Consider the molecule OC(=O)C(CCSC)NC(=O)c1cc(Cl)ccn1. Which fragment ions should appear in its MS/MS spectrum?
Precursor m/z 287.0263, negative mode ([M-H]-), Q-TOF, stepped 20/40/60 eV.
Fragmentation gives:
105.0461	8	C6H5N2-
111.9961	11	C5H3ClN-
141.0229	40	C6H6ClN2-
159.0555	3	C9H7N2O-
195.0330	24	C9H8ClN2O-
207.0598	5	C10H11N2OS-
243.0369	100	C10H12ClN2OS-
287.0260	14	C11H12ClN2O3S-
Ion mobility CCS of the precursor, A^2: 170.5
